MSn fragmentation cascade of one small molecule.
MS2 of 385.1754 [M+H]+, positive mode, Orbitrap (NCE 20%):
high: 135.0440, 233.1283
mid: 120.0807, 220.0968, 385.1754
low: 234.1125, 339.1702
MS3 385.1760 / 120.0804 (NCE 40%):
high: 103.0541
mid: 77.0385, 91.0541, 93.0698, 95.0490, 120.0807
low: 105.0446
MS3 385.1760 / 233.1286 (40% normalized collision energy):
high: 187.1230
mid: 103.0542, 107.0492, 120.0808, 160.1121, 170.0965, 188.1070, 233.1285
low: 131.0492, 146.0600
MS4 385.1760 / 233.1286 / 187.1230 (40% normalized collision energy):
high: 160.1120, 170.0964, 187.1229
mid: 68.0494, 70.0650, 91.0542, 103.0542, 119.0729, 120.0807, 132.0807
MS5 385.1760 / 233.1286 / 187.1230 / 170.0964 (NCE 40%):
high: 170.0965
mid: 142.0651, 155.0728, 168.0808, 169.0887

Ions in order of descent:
C21H25N2O5+, minus C13H15NO5 gives C8H10N+
C21H25N2O5+, minus C8H8O3 gives C13H17N2O2+, minus CH2O2 gives C12H15N2+, minus H3N gives C12H12N+
- What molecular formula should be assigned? C21H24N2O5
- Report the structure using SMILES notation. c1cc(OC)ccc1C(=O)NCCCC(=O)NC(Cc1ccccc1)C(=O)O
